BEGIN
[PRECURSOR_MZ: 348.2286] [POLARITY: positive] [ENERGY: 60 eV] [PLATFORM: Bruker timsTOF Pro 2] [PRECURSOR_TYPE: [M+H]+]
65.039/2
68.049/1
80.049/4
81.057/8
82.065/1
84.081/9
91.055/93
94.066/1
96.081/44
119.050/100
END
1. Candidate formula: C19H29N3O3
2. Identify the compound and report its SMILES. Cc1cccc(C(=O)NC(C(=O)NCC2(O)CCN(C)C2)C(C)C)c1
